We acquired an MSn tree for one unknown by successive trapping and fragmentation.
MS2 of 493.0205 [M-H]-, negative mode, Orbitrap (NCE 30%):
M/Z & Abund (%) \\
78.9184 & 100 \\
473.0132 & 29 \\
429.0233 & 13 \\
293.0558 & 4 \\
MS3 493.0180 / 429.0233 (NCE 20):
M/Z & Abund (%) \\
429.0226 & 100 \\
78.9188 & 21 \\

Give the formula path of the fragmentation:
C24H15BrFN2O4-, minus CHFO2 gives C23H14BrN2O2-
{"formula": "C24H16BrFN2O4", "smiles": "O=C(O)Cc1ccc2oc(-c3ccc(NC(=O)C=Cc4ccc(Br)cc4)c(F)c3)nc2c1"}
